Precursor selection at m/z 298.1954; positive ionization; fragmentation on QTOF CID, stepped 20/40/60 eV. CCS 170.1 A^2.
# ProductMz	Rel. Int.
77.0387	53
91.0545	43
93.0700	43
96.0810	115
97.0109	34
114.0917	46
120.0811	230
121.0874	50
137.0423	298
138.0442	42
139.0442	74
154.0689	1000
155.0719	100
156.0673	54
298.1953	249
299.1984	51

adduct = [M+H]+
candidate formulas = C15H27N3OS (+2.2 ppm), C12H25F2N3O3 (+5.8 ppm), C16H28NO2P (+7.9 ppm); 13 CHNOPSFCl formulas within 10 ppm
formula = C15H27N3OS
precursor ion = C15H28N3OS+
fragments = 154.0689 C8H12NS+; 139.0442 C7H9NS+; 137.0423 C8H9S+; 114.0917 C6H12NO+; 96.0810 C6H10N+
rdbe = 4
smiles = CCN1CCOC(CNCc2cnc(C(C)(C)C)s2)C1
name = [(2-tert-butyl-1,3-thiazol-5-yl)methyl][(4-ethylmorpholin-2-yl)methyl]amine
